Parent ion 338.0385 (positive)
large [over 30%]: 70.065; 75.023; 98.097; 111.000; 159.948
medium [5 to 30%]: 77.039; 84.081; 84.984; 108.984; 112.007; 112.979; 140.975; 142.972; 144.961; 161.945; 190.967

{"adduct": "[M+H]+", "formula": "C13H17Cl2NO3S", "precursor_ion": "C13H18Cl2NO3S+", "fragments": "111.000 C6H4Cl+, 98.097 C6H12N+, 70.065 C4H8N+", "diagnostic_ions": "77.039 = phenyl", "smiles": "C1CCCCN(S(=O)(=O)c2ccc(Cl)c(Cl)c2OC)C1", "instrument": "Bruker timsTOF Pro 2", "collision_energy": "60 eV", "ccs": "166.3"}
